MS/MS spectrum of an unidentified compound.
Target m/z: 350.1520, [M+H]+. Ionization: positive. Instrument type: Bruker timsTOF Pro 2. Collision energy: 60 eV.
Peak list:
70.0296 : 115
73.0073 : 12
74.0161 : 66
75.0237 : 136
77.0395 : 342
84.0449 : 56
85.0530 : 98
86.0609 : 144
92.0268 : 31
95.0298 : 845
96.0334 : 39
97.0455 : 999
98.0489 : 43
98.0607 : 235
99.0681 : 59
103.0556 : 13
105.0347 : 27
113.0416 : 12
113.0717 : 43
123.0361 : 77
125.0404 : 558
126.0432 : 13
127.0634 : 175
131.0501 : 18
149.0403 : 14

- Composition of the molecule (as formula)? C17H20FN3O4
- Write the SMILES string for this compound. CC(C)c1nnc(C2COCCN2C(=O)COc2ccccc2F)o1
